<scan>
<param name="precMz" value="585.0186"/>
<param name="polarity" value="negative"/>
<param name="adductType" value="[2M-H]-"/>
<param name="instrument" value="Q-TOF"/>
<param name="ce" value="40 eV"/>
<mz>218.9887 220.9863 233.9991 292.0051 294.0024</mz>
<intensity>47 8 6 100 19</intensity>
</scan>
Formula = C10H12ClNO5S
Rdbe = 5
Name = 2-(5-chloro-4-methoxy-2-methylbenzenesulfonamido)acetic acid
Smiles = COc1cc(C)c(S(=O)(=O)NCC(=O)O)cc1Cl
